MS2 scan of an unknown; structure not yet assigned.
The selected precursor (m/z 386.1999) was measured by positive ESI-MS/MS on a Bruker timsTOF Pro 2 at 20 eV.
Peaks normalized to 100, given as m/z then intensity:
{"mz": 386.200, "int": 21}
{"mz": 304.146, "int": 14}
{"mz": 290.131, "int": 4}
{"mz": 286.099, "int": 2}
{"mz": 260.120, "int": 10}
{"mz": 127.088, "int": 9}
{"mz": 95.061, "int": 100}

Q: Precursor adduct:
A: [M+H]+
Q: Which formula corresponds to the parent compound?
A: C20H24FN5O2
Q: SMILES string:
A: c12cc(C(=O)N3CCCN(Cc4cnn(C)c4)CC3)[nH]c1c(F)ccc2OC
Q: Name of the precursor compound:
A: 7-fluoro-4-methoxy-2-{4-[(1-methyl-1H-pyrazol-4-yl)methyl]-1,4-diazepane-1-carbonyl}-1H-indole
